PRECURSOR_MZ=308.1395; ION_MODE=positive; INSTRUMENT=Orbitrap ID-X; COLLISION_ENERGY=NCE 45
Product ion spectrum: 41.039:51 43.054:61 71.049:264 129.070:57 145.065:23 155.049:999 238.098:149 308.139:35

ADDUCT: [M+H]+
NEUTRAL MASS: 307.1321
PRECURSOR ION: C18H18N3O2+
FORMULA: C18H17N3O2
RDBE: 12
SMILES: C(=O)(Nc1cnn(C2CCOC2)c1)c1cccc2ccccc12
